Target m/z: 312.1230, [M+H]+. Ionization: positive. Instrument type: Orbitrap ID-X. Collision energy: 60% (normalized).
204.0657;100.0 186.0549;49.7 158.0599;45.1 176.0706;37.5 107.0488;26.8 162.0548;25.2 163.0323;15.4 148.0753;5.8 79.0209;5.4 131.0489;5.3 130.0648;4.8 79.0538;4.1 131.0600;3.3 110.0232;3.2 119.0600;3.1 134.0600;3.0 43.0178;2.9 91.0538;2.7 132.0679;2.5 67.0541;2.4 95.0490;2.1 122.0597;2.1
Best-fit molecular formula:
C18H17NO4
Structure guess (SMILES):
CC(=O)Oc1ccc(N2C(=O)C3C4C=CC(C4)C3C2=O)c(C)c1
